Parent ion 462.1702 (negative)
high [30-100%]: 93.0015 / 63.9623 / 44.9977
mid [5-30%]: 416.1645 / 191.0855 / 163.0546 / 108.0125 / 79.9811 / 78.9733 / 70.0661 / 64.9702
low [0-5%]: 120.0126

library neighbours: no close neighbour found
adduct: [M+HCOO]-
neutral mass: 417.1722
candidate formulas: C21H27N3O4S (-0.6 ppm), C17H31F3NO3PS (+1.3 ppm), C16H28ClN7O2S (+1.5 ppm), C25H19N7 (+4.3 ppm), C19H32NO5PS (-4.5 ppm); 68 CHNOPSFCl formulas within 5 ppm
formula: C21H27N3O4S
fragments: 416.1645 C21H26N3O4S-; 191.0855 C7H15N2O2S-; 163.0546 C5H11N2O2S-; 108.0125 C2H6NO2S-; 93.0015 C2H5O2S-; 70.0661 C4H8N-; 64.9702 HO2S-; 63.9623 O2S-
smiles: CCS(=O)(=O)N1CCC(NC(=O)NCc2cccc(Oc3ccccc3)c2)CC1
instrument: Orbitrap ID-X, MSn scans merged into one pseudo-MS2
collision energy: stepped or merged NCE 20/30/40/60
